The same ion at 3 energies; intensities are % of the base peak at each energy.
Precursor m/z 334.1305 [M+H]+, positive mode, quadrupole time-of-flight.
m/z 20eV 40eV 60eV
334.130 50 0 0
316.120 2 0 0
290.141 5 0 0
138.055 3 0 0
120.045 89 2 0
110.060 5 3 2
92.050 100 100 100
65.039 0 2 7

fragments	92.050 C6H6N+
formula	C18H15N5O2
smiles	Cc1cccnc1-c1nc(-c2cccc(-n3c(C)c[nH]c3=O)c2)no1
